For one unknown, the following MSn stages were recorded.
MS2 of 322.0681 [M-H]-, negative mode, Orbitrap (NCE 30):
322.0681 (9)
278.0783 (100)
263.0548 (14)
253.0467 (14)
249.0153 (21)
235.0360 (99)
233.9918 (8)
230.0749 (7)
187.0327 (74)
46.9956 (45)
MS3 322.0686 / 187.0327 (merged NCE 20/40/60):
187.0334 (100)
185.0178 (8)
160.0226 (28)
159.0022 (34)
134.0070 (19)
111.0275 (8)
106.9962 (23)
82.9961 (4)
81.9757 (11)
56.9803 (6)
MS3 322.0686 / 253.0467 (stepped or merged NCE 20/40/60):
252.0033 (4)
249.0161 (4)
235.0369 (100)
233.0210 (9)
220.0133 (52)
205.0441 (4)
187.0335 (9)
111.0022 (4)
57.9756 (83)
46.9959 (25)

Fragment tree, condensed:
C14H16N3O2S2-, minus C4H9NO2S gives C10H7N2S-
{"formula": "C14H17N3O2S2", "smiles": "CSc1nc(N(C)CC(=O)O)c2c3c(sc2n1)CCCC3"}
